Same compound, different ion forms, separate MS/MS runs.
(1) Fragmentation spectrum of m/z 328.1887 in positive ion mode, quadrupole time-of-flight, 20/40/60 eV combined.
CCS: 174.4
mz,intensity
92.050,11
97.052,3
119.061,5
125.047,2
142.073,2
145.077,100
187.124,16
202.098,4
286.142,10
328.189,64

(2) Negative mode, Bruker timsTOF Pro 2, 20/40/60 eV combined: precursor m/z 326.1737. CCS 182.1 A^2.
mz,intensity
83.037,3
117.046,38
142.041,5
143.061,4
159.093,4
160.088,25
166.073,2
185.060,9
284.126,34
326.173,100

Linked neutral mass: 327.1814 from 328.1887 as [M+H]+; 327.1810 from 326.1737 as [M-H]-
Q: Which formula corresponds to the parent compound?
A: C16H21N7O
Q: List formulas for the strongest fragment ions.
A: from the [M-H]- precursor, 284.126 C13H14N7O-, 160.088 C9H10N3-, 159.093 C10H11N2-, 143.061 C9H7N2-, 117.046 C7H5N2-
Q: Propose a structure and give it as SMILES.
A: CC(NC(=O)Cn1cnc(N)n1)c1nc2ccccc2n1C(C)C
